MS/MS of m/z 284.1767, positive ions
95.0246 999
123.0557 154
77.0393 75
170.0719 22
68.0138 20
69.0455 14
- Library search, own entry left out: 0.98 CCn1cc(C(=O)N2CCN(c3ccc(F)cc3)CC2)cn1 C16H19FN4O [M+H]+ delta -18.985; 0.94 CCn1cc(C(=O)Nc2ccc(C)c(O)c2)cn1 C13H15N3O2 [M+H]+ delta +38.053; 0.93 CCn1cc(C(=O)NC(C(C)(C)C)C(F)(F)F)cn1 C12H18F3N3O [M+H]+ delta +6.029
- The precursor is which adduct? [M+H]+
- What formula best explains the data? C17H21N3O
- Output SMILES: CCn1cc(C(=O)N(CC2CCC2)c2ccccc2)cn1
- MS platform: Bruker timsTOF Pro 2
- CE: 60 eV
- CCS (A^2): 168.7
